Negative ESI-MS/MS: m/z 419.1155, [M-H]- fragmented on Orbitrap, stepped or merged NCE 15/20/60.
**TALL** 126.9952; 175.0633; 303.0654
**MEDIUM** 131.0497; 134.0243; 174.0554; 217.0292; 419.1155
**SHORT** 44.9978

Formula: C24H21ClN2O3
Precursor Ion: C24H20ClN2O3-
Smiles: CC(C)(Oc1ccc(Cl)cc1)C(=O)Nc1ccc(OCc2ccc(C#N)cc2)cc1
Name: AMPK activator 4
